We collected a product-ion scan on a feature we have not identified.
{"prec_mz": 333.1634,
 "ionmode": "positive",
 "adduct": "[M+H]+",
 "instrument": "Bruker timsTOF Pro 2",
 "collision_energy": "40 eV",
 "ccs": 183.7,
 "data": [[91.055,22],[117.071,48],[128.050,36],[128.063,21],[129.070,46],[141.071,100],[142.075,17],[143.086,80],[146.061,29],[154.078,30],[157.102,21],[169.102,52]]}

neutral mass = 332.1558
precursor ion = C18H25N2O2S+
fragments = 169.102 C13H13+; 143.086 C11H11+; 141.071 C11H9+
diagnostic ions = 91.055 = benzyl/tropylium
formula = C18H24N2O2S
rdbe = 8
groups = urea; thioether; benzene ring; pyrrolidine
smiles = O1CCC2C(C1)C(c1ccccc1)CN2C(=O)NC1CCSC1
